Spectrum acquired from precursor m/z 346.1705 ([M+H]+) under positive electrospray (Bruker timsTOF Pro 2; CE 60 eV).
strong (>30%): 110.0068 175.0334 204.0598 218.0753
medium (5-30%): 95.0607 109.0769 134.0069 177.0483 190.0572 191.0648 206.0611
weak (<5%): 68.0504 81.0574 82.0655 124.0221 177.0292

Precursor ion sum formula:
C17H24N5OS+
Propose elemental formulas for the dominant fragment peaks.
218.0753 C11H12N3S+; 204.0598 C10H10N3S+; 177.0483 C9H9N2S+; 175.0334 C9H7N2S+; 109.0769 C6H9N2+
Calculated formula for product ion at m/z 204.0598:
C10H10N3S+
Loss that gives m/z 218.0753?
C6H12N2O
Write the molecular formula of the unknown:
C17H23N5OS
What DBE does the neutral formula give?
9
Assigned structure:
n1c(C)cc(N(C)CC(=O)N2CCN(C)CC2)nc1-c1cccs1
So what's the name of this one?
2-{methyl[6-methyl-2-(thiophen-2-yl)pyrimidin-4-yl]amino}-1-(4-methylpiperazin-1-yl)ethan-1-one
